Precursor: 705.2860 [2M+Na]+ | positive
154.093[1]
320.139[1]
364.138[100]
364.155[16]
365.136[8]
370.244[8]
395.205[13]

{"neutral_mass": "341.1488", "formula": "C17H19N5O3", "fragments": "364.138 C17H19N5NaO3+", "groups": "amide; urea; benzene ring; furan; pyrazole", "smiles": "n1[nH]cc(C(=O)NCCNC(=O)N(C)C)c1-c1cc2ccccc2o1", "instrument": "Bruker timsTOF Pro 2", "collision_energy": "stepped 20/40 eV", "ccs": "260.7"}
